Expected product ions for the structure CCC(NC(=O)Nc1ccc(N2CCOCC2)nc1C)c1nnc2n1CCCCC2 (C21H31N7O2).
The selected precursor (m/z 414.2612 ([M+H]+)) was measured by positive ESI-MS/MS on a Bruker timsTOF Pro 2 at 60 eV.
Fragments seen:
| m/z | rel. int. | ion |
|---|---|---|
| 138.103 | 100 | C7H12N3+ |
| 178.135 | 82 | C10H16N3+ |
| 176.083 | 78 | C9H10N3O+ |
| 220.109 | 36 | C11H14N3O2+ |
| 136.087 | 15 | C7H10N3+ |
| 96.056 | 13 | C4H6N3+ |
| 123.080 | 13 |  |
| 133.040 | 8 | C7H5N2O+ |
| 122.072 | 8 | C6H8N3+ |
| 105.046 | 5 | C6H5N2+ |
| 148.088 | 5 | C8H10N3+ |
| 174.067 | 5 | C9H8N3O+ |
| 221.140 | 4 | C11H17N4O+ |
| 83.049 | 3 |  |
| 150.103 | 3 | C8H12N3+ |
| 175.073 | 3 |  |
CCS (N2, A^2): 210.8
